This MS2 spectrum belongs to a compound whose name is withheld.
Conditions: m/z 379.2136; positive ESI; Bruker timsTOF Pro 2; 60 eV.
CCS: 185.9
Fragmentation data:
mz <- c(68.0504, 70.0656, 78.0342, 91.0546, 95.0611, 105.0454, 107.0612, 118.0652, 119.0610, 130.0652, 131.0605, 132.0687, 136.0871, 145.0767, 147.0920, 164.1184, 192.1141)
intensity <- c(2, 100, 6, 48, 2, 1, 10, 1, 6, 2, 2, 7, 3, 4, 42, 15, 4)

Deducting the [M+H]+ adduct from the precursor gives 379.2136 - 1.0073 = 378.2063 Da.
formula_candidates=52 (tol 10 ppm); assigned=C22H26N4O2; error=+2.0 ppm; rdbe=12
Fragment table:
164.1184 C9H14N3+, loss of C13H13NO2
147.0920 C9H11N2+, loss of C13H16N2O2
132.0687 C8H8N2+, loss of C14H19N2O2
107.0612 C6H7N2+, loss of C16H20N2O2
91.0546 C7H7+, loss of C15H20N4O2; benzyl/tropylium
78.0342 C5H4N+, loss of C17H23N3O2
70.0656 C4H8N+, loss of C18H19N3O2; pyrrolinium (proline/pyrrolidine immonium)
For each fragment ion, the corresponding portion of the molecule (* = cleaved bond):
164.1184 *NC1CCN(c2ccccn2)C1
147.0920 *C1CCN(c2ccccn2)C1
132.0687 *CCN(C*)c1ccccn1
91.0546 *Cc1ccccc1
ID: O=C(NC1CCN(c2ccccn2)C1)C1CCCN1C(=O)Cc1ccccc1  FORMULA: C22H26N4O2
